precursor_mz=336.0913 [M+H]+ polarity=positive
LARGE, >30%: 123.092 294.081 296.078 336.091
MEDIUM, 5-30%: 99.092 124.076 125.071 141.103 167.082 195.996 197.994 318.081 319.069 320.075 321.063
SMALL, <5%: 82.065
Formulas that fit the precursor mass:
C16H15ClFN3O2 (+1.0 ppm), C12H17NO10 (-3.6 ppm), C17H10FN5O2 (+6.5 ppm), C8H16ClF2N5O5 (+9.6 ppm); 76 CHNOPSFCl formulas within 10 ppm
Deduce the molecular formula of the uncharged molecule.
C16H15ClFN3O2
Functional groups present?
amide, lactam, benzene ring, indole, pyrrolidine, aryl fluoride, aryl chloride
What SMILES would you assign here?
O=C1CC2CCC(CN1)N2C(=O)c1[nH]c2ccc(F)cc2c1Cl
MS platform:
Bruker timsTOF Pro 2
Which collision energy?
20 eV
CCS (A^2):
172.1
